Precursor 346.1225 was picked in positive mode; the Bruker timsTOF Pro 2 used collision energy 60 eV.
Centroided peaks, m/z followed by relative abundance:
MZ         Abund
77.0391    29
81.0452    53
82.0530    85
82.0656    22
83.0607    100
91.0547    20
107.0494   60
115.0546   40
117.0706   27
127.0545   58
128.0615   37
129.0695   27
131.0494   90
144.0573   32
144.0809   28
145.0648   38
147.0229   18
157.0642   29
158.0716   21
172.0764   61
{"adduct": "[M+H]+", "formula": "C17H19N3O3S", "smiles": "Cn1cnc(S(=O)(=O)N2CCCC3(C=Cc4ccccc4O3)C2)c1", "name": "1'-[(1-methyl-1H-imidazol-4-yl)sulfonyl]spiro[chromene-2,3'-piperidine]"}
